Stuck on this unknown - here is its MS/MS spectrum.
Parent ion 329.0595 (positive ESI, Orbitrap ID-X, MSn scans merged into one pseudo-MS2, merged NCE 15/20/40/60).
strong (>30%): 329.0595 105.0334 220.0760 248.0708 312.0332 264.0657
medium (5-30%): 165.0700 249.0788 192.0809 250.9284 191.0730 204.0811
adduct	[M+H]+
formula	C16H12N2O4S
smiles	NS(=O)(=O)c1ccc(NC2=CC(=O)c3ccccc3C2=O)cc1
